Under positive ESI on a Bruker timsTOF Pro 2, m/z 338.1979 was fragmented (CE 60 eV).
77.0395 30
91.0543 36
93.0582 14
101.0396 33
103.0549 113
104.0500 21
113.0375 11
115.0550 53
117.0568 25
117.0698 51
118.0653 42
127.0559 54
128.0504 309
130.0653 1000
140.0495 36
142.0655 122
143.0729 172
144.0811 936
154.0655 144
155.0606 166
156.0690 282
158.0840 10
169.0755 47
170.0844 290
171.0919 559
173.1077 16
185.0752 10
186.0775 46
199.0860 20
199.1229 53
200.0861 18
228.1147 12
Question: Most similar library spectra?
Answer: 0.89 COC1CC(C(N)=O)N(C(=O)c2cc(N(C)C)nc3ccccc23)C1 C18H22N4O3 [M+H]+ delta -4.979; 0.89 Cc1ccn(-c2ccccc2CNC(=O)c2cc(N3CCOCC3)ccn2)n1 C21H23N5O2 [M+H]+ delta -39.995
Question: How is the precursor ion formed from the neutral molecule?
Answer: [M+H]+
Question: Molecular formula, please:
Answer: C19H23N5O
Question: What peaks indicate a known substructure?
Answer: 77.0395 = phenyl
Question: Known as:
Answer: 2-(dimethylamino)-N-[3-(1H-imidazol-1-yl)-2-methylpropyl]quinoline-4-carboxamide
Question: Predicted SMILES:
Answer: CC(CNC(=O)c1cc(N(C)C)nc2ccccc12)Cn1ccnc1
